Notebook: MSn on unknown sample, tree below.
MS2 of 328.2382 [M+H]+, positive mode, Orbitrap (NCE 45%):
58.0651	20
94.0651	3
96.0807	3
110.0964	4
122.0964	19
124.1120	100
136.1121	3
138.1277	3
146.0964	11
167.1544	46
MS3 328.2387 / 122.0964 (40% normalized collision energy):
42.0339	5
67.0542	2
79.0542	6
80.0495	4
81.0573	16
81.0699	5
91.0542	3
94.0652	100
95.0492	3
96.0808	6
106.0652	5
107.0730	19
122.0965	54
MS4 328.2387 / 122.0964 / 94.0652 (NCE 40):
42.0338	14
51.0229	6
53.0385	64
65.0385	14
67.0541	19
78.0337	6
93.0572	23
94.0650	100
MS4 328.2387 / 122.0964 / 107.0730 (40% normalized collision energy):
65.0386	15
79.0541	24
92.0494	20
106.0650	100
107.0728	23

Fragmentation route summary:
C20H30N3O+, minus C12H18N2O gives C8H12N+, minus C2H4 gives C6H8N+
C20H30N3O+, minus C12H18N2O gives C8H12N+, minus CH3 gives C7H9N+
- Anyone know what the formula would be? C20H29N3O
- Annotation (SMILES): CN1CCCC2(CCN(CC(=O)Nc3ccc4c(c3)CCC4)C2)C1
